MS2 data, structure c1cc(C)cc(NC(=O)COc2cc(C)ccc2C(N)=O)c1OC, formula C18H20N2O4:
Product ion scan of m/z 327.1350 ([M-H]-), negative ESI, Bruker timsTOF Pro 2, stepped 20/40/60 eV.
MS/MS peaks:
Ion m/z	rel_int	annotation
327.1355	13	C18H19N2O4-
270.1135	24	C16H16NO3-
211.1003	16
210.0928	6
150.0564	100	C8H8NO2-
132.0459	31	C8H6NO-
107.0512	14	C7H7O-
105.0353	10	C7H5O-
